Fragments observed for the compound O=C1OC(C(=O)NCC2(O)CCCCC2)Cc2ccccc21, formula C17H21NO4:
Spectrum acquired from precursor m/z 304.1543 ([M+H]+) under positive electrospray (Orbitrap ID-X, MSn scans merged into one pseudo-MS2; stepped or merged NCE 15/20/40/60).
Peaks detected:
95.0854:100[C7H11+] 286.1439:86[C17H20NO3+] 119.0490:72[C8H7O+] 147.0440:69[C9H7O2+] 67.0541:40[C5H7+] 192.0655:39[C10H10NO3+] 91.0541:27[C7H7+] 204.0655:19[C11H10NO3+]
